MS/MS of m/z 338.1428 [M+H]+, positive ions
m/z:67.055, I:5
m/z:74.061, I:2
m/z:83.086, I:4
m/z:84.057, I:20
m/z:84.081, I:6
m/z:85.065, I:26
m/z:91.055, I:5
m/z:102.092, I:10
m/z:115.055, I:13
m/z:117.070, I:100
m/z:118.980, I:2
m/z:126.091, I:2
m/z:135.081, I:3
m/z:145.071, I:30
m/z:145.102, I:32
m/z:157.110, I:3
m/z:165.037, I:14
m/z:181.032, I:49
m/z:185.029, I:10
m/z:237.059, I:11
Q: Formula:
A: C17H23NO4S
Q: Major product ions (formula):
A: 237.059 C12H13O3S+, 181.032 C9H9O2S+, 165.037 C9H9OS+, 117.070 C9H9+, 115.055 C9H7+, 102.092 C5H12NO+, 85.065 C5H9O+, 84.057 C5H8O+
Q: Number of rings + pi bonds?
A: 7
Q: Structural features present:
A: amide; sulfone; benzene ring
Q: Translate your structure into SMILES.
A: CC(C(=O)NCC1CCCO1)S(=O)(=O)c1ccc2c(c1)CCC2
Q: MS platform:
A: Bruker timsTOF Pro 2
Q: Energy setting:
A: 40 eV
Q: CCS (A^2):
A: 180.8
